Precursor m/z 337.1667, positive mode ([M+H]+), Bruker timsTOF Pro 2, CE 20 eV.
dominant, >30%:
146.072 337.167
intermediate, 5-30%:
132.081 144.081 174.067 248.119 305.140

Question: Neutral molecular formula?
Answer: C19H20N4O2
Question: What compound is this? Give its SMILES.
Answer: O=C(Cn1ncc2cc(C)cnc21)N1CC(OC)(c2ccccc2)C1
